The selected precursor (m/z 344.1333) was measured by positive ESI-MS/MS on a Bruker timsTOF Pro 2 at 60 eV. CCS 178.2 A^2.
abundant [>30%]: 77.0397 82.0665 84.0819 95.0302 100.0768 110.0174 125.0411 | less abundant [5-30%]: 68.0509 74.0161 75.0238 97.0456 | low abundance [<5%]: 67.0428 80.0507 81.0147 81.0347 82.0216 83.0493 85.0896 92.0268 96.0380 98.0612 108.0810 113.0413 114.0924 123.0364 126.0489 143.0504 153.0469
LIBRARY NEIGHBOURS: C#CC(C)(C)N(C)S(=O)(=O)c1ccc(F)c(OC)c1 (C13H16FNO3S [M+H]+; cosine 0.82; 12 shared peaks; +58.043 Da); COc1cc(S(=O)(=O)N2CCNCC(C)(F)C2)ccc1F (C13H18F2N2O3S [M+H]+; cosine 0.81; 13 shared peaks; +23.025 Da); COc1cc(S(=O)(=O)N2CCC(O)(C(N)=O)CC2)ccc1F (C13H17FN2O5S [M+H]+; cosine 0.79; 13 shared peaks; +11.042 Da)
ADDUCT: [M+H]+
CANDIDATE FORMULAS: C16H22FNO4S (+1.9 ppm), C11H17F4N5O3 (-2.1 ppm), C14H24F3NOS2 (+2.6 ppm), C16H23ClFN3S (-7.3 ppm); 60 CHNOPSFCl formulas within 10 ppm
FORMULA: C16H22FNO4S
SMILES: COc1cc(S(=O)(=O)N2CCC(OCC3CC3)CC2)ccc1F
